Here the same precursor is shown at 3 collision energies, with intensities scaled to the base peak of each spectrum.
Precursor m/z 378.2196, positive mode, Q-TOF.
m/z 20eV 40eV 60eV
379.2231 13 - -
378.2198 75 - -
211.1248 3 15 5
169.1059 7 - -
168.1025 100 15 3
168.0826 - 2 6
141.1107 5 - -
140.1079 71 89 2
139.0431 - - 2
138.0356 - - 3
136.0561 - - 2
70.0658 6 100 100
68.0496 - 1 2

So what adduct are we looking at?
[M+H]+
What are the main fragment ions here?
211.1248 C11H16FN2O+, 140.1079 C8H14NO+, 70.0658 C4H8N+
What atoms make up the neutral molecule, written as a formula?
C20H28FN3O3
Annotated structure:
COc1cc(F)ccc1N1CCN(C(=O)C2CCCN2C(=O)C(C)C)CC1
Chemical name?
1-{2-[4-(4-fluoro-2-methoxyphenyl)piperazine-1-carbonyl]pyrrolidin-1-yl}-2-methylpropan-1-one
